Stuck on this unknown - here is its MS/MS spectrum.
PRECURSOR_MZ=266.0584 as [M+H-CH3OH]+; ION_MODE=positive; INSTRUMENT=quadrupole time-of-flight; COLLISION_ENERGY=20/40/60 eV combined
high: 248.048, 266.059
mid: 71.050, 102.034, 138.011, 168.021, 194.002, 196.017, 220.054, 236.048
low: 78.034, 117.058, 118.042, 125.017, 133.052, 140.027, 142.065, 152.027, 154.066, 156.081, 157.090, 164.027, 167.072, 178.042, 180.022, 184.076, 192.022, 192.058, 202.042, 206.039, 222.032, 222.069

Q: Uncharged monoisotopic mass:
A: 297.0768
Q: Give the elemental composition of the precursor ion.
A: C13H13ClNO3+
Q: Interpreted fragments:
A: 248.048 C13H11ClNO2+, 236.048 C12H11ClNO2+, 220.054 C12H11ClNO+, 196.017 C9H7ClNO2+, 194.002 C9H5ClNO2+, 168.021 C8H7ClNO+, 102.034 C7H4N+, 71.050 C4H7O+
Q: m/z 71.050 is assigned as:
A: C4H7O+
Q: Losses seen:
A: H2O (water) to 248.048; CH2O (formaldehyde) to 236.048; CH2O2 (formic acid (or H2O + CO)) to 220.054
Q: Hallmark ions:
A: 125.017 = chlorobenzyl
Q: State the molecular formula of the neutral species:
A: C14H16ClNO4
Q: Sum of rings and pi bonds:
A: 7
Q: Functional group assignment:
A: ester; amide; methoxy; benzene ring; aryl chloride
Q: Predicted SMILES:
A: c1(C)cc(Cl)cc(C(=O)OC)c1NC(=O)C1CCCO1
